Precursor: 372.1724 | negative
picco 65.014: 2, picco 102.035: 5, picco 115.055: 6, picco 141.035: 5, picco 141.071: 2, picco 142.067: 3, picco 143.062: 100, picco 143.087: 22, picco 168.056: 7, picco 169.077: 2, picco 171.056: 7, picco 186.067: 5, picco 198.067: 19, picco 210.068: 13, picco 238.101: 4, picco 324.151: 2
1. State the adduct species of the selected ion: [M-H]-
2. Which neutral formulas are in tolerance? C23H23N3O2 (+1.7 ppm), C14H29ClFN3O5 (+4.6 ppm), C10H25F2N9O2S (-6.2 ppm); 69 CHNOPSFCl formulas within 10 ppm
3. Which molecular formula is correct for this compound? C23H23N3O2
4. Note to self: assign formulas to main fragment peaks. 210.068 C12H8N3O-; 198.067 C11H8N3O-; 171.056 C10H7N2O-; 143.087 C11H11-; 143.062 C9H7N2-
5. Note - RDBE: 14
6. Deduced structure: O=C(c1cc(-c2ccccc2)[nH]n1)N1CC(c2ccccc2)C2COCCC21
7. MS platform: Bruker timsTOF Pro 2
8. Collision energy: 60 eV
9. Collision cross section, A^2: 201.8
